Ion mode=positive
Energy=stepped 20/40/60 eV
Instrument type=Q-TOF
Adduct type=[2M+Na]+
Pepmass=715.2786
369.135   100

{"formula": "C17H19FN4O3"}
